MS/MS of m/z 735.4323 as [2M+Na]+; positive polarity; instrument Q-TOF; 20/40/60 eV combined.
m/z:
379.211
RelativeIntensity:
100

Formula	C20H28N4O2
Fragments	379.211 C20H28N4NaO2+
